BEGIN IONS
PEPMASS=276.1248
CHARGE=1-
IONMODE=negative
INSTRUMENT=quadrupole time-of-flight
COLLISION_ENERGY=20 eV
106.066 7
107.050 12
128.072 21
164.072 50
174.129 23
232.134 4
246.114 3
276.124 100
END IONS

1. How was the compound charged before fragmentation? [M-H]-
2. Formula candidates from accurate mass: C15H19NO4 (+2.4 ppm), C13H24FNS2 (-4.8 ppm), C16H20FNS (+7.3 ppm); 16 CHNOPSFCl formulas within 10 ppm
3. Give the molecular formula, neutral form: C15H19NO4
4. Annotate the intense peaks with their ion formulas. 174.129 C12H16N-, 164.072 C9H10NO2-, 128.072 C6H10NO2-, 107.050 C7H7O-, 106.066 C7H8N-
5. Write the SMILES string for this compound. Cc1ccc(OCC(=O)N2CCC(C)(C(=O)O)C2)cc1
